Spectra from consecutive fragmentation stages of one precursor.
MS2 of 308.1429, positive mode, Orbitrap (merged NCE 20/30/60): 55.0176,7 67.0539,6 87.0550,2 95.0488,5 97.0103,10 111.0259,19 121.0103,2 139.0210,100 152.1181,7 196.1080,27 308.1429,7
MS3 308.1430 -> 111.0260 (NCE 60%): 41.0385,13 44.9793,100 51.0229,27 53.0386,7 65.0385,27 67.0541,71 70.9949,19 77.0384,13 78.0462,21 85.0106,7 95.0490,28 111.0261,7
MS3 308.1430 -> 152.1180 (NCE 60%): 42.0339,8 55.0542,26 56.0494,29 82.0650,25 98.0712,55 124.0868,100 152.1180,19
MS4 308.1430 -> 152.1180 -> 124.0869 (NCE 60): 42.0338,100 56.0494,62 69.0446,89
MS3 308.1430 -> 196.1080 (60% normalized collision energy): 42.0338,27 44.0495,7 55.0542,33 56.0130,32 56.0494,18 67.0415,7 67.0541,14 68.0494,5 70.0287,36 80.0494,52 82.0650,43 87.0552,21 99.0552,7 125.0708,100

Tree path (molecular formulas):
C15H22N3O2S+ -(C9H15N3O2)-> C6H7S+
C15H22N3O2S+ -(C7H8O2S)-> C8H14N3+ -(C2H4)-> C6H10N3+
C15H22N3O2S+ -(C6H8S)-> C9H14N3O2+
Which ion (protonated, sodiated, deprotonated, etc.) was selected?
[M+H]+
Deduce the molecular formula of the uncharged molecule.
C15H21N3O2S
Which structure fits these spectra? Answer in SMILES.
CCc1ccsc1C(=O)N1CCC(N2CCNC2=O)CC1
